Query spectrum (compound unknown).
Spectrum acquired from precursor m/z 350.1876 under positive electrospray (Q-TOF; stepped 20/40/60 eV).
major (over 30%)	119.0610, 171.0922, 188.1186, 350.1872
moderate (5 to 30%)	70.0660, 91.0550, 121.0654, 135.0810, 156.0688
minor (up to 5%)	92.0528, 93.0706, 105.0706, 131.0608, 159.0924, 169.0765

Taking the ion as [M+H]+, the neutral mass is 350.1876 - 1.0073 = 349.1803 Da.
Mass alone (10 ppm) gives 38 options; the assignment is C21H23N3O2, error +3.7 ppm, RDBE 12.
The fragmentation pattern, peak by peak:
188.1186 C11H14N3+, loss of C10H10O2
171.0922 C11H11N2+, loss of C10H13NO2
156.0688 C10H8N2+, loss of C11H16NO2
121.0654 C8H9O+, loss of C13H15N3O
119.0610 C7H7N2+, loss of C14H17NO2
91.0550 C7H7+, loss of C14H17N3O2; benzyl/tropylium
70.0660 C4H8N+, loss of C17H16N2O2; pyrrolinium (proline/pyrrolidine immonium)
The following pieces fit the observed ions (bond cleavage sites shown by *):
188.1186 *N1CCCC1c1nc2ccccc2[nH]1
171.0922 *CCCC(*)c1nc2ccccc2[nH]1
156.0688 *CCC(*)c1nc2ccccc2[nH]1
121.0654 *Cc1ccccc1OC
Identified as COc1ccccc1CCC(=O)N1CCCC1c1nc2ccccc2[nH]1 (molecular formula C21H23N3O2).
